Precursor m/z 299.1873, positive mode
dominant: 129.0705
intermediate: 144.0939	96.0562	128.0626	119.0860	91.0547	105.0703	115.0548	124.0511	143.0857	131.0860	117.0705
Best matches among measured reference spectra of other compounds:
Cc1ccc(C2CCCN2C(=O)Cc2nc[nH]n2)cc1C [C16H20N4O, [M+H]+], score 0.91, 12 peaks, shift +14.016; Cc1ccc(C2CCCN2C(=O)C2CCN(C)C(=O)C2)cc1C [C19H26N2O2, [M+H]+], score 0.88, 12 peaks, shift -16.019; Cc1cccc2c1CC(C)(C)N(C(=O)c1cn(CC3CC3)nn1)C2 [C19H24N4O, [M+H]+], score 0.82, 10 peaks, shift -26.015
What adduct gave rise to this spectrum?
[M+H]+
Molecular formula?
C17H22N4O
Exercise: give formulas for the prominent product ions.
144.0939 C11H12+, 129.0705 C10H9+, 128.0626 C10H8+, 119.0860 C9H11+, 96.0562 C4H6N3+
Indicative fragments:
91.0547 = benzyl/tropylium
What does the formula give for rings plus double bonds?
9
What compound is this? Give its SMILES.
Cc1n[nH]c(CC(=O)N2CCCC2c2cccc(C)c2C)n1
Instrument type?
Bruker timsTOF Pro 2
Collision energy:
60 eV
CCS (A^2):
174.5
